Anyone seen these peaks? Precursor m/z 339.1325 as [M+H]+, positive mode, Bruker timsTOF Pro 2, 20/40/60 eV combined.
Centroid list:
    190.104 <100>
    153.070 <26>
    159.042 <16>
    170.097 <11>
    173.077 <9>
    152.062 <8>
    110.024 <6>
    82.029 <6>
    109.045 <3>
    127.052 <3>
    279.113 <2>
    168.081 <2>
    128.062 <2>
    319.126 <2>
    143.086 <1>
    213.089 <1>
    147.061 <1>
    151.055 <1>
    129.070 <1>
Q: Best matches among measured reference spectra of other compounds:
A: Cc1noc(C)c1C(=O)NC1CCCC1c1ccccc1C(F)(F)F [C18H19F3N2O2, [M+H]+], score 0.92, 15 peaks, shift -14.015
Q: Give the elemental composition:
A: C17H17F3N2O2
Q: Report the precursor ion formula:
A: C17H18F3N2O2+
Q: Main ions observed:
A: 159.042 C8H6F3+; 110.024 C5H4NO2+; 109.045 C7H6F+
Q: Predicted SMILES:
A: Cc1cc(C(=O)NC2CCCC2c2ccccc2C(F)(F)F)on1
